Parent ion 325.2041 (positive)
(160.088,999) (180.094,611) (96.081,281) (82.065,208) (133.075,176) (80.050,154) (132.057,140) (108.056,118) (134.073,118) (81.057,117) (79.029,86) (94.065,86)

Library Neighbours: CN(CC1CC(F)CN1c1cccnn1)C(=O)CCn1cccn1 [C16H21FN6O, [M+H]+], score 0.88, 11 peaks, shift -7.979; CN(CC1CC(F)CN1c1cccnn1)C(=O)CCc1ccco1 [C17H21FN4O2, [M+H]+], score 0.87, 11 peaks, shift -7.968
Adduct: [M+H]+
Neutral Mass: 324.1962
Candidate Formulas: C16H25FN4O2 (+2.1 ppm), C15H30ClFN2O2 (-3.6 ppm), C19H32S2 (+7.0 ppm); 23 CHNOPSFCl formulas within 10 ppm
Formula: C16H25FN4O2
Fragments: 180.094 C9H11FN3+, 96.081 C6H10N+, 82.065 C5H8N+
Groups: amide; alcohol; pyrrolidine; pyrimidine
Smiles: CC(C)C(O)CC(=O)N(C)CC1CC(F)CN1c1ccncn1
Instrument: Bruker timsTOF Pro 2
Collision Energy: 60 eV
Ccs: 175.7
